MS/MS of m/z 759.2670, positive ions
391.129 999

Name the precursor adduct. [2M+Na]+. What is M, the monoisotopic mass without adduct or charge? 368.1397. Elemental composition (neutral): C18H17FN6O2. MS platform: Bruker timsTOF Pro 2. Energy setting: 40 eV. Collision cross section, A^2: 260.8.
